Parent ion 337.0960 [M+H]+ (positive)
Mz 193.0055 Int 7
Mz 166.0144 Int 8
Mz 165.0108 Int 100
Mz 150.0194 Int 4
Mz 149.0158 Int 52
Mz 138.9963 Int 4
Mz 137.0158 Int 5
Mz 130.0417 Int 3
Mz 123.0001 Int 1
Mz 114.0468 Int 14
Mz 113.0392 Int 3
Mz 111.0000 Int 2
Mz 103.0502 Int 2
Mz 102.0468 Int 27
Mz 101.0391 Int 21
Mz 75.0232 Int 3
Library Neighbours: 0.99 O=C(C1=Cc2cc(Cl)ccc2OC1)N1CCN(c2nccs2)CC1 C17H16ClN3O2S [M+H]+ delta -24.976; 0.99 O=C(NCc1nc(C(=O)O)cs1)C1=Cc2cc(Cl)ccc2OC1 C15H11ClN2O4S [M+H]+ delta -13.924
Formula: C16H17ClN2O4
Smiles: CNC(=O)C1CN(C(=O)C2=Cc3cc(Cl)ccc3OC2)CCO1
Instrument: Bruker timsTOF Pro 2
Collision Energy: 60 eV
Ccs: 178.1
